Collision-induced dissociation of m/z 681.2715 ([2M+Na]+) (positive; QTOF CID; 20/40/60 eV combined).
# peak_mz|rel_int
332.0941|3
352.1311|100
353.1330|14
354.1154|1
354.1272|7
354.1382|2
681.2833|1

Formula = C14H23N3O4S
